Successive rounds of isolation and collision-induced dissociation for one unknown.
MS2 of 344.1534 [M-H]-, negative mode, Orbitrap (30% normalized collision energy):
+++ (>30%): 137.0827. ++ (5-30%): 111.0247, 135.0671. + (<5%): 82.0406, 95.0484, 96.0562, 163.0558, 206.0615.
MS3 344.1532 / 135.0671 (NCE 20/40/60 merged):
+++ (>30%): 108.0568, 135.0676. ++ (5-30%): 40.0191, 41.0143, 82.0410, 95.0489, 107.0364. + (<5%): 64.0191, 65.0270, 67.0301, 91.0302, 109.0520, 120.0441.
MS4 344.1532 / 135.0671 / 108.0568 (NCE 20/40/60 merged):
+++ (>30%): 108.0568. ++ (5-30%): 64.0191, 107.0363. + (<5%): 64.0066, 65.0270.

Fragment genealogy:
C17H19FN5O2-, minus C11H12FNO2 gives C6H7N4-, minus CHN gives C5H6N3-
Q: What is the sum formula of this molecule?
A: C17H20FN5O2
Q: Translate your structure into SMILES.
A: C1CCOc2cc(F)ccc2C1NC(=O)N1CCn2nc(C)nc2C1
